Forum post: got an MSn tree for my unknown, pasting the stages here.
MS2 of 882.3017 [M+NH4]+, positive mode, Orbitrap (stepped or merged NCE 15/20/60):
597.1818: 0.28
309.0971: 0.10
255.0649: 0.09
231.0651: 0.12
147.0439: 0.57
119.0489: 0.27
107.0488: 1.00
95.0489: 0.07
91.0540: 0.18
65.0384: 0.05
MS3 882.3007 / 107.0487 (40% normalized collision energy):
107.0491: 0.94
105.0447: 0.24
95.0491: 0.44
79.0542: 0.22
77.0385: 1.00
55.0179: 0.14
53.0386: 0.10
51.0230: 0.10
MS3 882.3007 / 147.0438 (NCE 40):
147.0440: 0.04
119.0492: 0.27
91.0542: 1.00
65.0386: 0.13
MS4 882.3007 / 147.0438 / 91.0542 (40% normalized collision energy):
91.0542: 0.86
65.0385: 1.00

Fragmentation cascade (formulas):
C40H52NO21+, minus C31H45NO19 gives C9H7O2+, minus C2O2 gives C7H7+
So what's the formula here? C40H48O21
Annotation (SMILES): CC(C)CC1(C(=O)OCc2ccc(OC3OC(CO)C(O)C(O)C3O)cc2)CC(=O)OC(C(=O)O)CC(=O)OCC2OC(O1)C(OC(=O)C=Cc1ccc(O)cc1)C(O)C2O
